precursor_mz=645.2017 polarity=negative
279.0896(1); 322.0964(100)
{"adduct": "[2M-H]-", "formula": "C15H18ClN3O3", "instrument": "Bruker timsTOF Pro 2", "collision_energy": "40 eV", "ccs": "241.6"}
